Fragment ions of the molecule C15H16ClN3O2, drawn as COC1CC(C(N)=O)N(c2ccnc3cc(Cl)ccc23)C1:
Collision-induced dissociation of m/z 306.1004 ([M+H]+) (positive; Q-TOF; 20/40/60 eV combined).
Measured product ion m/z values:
30-100% | 203.038 [C11H8ClN2+], 306.101 [C15H17ClN3O2+]
5-30% | 163.019, 168.069 [C11H8N2+], 169.076 [C11H9N2+], 177.035, 191.037 [C10H8ClN2+], 231.066, 235.064 [C12H12ClN2O+]
